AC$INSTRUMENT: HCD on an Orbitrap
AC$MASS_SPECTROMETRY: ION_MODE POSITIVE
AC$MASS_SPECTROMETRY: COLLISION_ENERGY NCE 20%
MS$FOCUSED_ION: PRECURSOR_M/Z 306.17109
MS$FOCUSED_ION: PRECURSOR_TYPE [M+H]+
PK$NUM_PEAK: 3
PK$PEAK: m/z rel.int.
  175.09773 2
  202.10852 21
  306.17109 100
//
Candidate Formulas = C14H24FNO5 (-0.1 ppm), C10H20F5N5 (-0.2 ppm), C18H19N5 (-0.8 ppm), C10H23N7O2S (+1.4 ppm), C17H23NO4 (+3.6 ppm); 8 CHNOPSFCl formulas within 5 ppm
Formula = C18H19N5
Smiles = Cc1cc(C)n(-c2nccnc2N2CCc3ccccc3C2)n1
